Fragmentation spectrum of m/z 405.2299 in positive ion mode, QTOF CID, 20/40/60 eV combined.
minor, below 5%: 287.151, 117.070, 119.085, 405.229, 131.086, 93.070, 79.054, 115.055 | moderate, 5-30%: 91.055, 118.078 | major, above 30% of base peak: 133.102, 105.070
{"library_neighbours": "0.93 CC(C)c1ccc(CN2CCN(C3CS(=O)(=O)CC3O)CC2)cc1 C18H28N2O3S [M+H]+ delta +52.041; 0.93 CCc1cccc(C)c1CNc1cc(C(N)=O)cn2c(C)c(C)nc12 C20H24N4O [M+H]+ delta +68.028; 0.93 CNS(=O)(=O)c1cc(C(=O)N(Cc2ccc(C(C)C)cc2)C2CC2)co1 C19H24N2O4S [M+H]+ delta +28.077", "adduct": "[M+H]+", "formula": "C24H28N4O2", "fragments": "287.151 C15H19N4O2+; 133.102 C10H13+; 131.086 C10H11+; 119.085 C9H11+; 118.078 C9H10+; 117.070 C9H9+; 105.070 C8H9+; 91.055 C7H7+", "diagnostic_ions": "91.055 = benzyl/tropylium", "rdbe": "13", "name": "N'-(2-phenylpropan-2-yl)-N-(1-{[4-(propan-2-yl)phenyl]methyl}-1H-pyrazol-5-yl)ethanediamide", "smiles": "O=C(Nc1ccnn1Cc1ccc(C(C)C)cc1)C(=O)NC(C)(C)c1ccccc1"}
